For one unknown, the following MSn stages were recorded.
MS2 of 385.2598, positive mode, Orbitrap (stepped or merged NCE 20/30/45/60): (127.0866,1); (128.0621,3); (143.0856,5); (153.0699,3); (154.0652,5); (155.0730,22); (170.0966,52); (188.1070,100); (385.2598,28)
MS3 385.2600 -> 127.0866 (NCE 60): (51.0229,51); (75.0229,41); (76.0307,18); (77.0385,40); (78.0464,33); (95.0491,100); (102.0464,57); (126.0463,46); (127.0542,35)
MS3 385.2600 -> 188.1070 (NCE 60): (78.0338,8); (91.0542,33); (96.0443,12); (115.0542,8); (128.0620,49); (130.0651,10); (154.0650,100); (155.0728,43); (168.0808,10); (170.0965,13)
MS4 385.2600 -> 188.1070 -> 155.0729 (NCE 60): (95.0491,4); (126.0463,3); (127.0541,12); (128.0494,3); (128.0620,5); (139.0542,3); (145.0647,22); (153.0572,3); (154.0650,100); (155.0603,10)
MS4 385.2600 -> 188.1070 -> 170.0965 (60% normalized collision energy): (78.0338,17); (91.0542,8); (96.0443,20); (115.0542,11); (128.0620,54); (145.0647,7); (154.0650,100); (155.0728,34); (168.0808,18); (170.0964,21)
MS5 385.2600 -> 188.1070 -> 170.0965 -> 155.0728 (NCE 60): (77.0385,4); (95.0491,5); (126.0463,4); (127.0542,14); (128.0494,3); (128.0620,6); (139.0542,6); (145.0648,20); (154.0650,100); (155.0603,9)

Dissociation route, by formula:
C22H33N4O2+ -(C16H22N2O)-> C6H11N2O+
C22H33N4O2+ -(C10H19N3O)-> C12H14NO+ -(CH5O)-> C11H9N+
C22H33N4O2+ -(C10H19N3O)-> C12H14NO+ -(H2O)-> C12H12N+ -(CH3)-> C11H9N+
Adduct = [M+H]+
Formula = C22H32N4O2
Smiles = Cc1ccc(N2CCCC2)c(C(=O)NC2CCN(C3CCN(C)C3=O)CC2)c1
